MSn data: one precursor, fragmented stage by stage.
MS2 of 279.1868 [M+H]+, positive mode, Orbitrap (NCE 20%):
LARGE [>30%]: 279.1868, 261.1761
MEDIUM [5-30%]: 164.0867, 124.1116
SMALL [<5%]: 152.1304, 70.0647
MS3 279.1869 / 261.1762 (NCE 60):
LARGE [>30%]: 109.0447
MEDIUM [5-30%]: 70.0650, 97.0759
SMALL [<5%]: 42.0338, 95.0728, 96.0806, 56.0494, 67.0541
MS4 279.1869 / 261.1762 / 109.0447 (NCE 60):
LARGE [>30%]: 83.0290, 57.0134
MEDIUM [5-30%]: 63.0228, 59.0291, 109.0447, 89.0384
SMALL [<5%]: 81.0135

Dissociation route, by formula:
C16H24FN2O+, minus H2O gives C16H22FN2+, minus C9H16N2 gives C7H6F+
- Predicted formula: C16H23FN2O
- Connectivity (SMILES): N1(CC(O)C2CC2)CCN(Cc2ccccc2F)CC1
